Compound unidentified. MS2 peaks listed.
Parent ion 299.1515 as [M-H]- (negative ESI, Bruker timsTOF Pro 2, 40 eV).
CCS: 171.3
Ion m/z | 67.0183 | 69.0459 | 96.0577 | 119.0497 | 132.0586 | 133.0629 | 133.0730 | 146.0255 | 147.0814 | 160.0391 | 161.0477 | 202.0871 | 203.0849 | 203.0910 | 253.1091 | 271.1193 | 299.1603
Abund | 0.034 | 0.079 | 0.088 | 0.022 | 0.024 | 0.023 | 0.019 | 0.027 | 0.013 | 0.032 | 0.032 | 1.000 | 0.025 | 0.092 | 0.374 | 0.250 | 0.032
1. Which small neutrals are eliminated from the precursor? C2H4 (ethylene) to 271.1193
2. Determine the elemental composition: C16H20N4O2
3. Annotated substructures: amide, phenol, benzene ring, piperidine
4. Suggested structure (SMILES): CCn1cnc(C(=O)N2CCCCC2c2cccc(O)c2)n1
